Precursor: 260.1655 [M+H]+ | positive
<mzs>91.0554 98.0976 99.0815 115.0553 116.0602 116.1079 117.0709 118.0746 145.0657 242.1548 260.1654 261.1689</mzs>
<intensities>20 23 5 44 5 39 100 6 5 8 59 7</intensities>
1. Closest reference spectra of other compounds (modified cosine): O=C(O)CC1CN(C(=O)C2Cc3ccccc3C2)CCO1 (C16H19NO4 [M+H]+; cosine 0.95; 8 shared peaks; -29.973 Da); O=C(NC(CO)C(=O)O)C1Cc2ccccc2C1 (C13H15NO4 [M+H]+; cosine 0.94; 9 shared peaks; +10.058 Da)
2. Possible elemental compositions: C9H21N7S (+1.2 ppm), C16H21NO2 (+3.8 ppm), C11H22ClN5 (+7.1 ppm), C11H21F4NO (+8.9 ppm); 8 CHNOPSFCl formulas within 10 ppm
3. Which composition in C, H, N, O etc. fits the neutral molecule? C16H21NO2
4. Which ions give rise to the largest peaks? 117.0709 C9H9+; 116.1079 C6H14NO+; 115.0553 C9H7+; 98.0976 C6H12N+; 91.0554 C7H7+
5. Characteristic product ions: 91.0554 = benzyl/tropylium
6. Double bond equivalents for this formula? 7
7. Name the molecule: [1-(2,3-dihydro-1H-indene-2-carbonyl)-2-methylpyrrolidin-2-yl]methanol
8. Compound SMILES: CC1(CO)CCCN1C(=O)C1Cc2ccccc2C1
9. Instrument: Bruker timsTOF Pro 2
10. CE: 20/40/60 eV combined
11. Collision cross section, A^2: 163.3
